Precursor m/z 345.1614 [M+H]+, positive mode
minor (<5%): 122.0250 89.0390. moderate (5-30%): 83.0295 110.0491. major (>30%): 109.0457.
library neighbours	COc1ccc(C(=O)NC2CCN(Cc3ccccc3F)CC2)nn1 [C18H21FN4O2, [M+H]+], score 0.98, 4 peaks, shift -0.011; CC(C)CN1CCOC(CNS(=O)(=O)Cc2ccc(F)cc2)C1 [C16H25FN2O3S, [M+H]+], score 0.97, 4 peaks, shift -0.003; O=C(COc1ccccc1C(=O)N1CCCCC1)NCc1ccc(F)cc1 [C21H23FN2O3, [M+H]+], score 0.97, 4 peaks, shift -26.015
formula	C19H21FN2O3
diagnostic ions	109.0457 = fluorobenzyl
rdbe	10
groups	amide; benzene ring; pyridine; aryl fluoride
smiles	CN(CC1CCOC1)C(=O)c1cccnc1OCc1ccccc1F
instrument	Bruker timsTOF Pro 2
collision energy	60 eV
ccs	175.8
